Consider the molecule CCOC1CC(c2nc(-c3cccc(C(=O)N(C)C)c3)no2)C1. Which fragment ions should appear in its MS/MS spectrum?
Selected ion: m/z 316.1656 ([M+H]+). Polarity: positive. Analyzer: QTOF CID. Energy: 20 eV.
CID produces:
dominant, over 30%: 316.166	190.098
intermediate, 5 to 30%: 99.044	271.109
minor, up to 5%: 81.034	225.066	288.135	85.065	127.076	71.049
CCS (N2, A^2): 187.6
